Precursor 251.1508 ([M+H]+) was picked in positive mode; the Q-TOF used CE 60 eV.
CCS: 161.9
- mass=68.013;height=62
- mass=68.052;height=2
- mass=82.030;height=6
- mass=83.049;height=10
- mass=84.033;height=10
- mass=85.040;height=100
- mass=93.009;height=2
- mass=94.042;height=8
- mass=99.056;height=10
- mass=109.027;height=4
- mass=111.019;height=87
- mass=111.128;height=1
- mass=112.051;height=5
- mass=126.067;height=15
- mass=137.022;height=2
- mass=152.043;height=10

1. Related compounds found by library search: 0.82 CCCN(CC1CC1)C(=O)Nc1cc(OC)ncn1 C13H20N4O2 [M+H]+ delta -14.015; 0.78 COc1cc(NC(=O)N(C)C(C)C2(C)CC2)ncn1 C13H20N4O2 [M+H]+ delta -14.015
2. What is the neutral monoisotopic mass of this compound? 250.1430
3. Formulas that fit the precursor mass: C12H18N4O2 (+2.2 ppm), C9H19FN4O3 (-2.4 ppm), C7H19ClN8 (+5.6 ppm), C11H22O6 (+7.5 ppm); 7 CHNOPSFCl formulas within 10 ppm
4. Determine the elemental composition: C12H18N4O2
5. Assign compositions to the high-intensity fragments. 152.043 C6H6N3O2+; 126.067 C5H8N3O+; 112.051 C4H6N3O+; 94.042 C4H4N3+; 83.049 C5H7O+
6. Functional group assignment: methoxy, urea, pyrimidine
7. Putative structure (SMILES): CCC1(CNC(=O)Nc2cc(OC)ncn2)CC1
8. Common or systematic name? 3-[(1-ethylcyclopropyl)methyl]-1-(6-methoxypyrimidin-4-yl)urea
